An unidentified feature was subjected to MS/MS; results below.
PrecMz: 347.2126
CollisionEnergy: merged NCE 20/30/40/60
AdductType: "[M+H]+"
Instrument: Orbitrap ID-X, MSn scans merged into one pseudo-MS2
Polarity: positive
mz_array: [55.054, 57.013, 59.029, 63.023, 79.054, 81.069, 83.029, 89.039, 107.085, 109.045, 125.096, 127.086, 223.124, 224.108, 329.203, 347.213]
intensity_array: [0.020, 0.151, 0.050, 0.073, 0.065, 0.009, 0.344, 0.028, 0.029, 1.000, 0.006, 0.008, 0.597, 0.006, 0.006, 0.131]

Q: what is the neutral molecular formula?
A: C20H27FN2O2
Q: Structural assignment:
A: C1(CCC(=O)NCC2CC(=O)N(Cc3ccc(F)cc3)C2)CCCC1
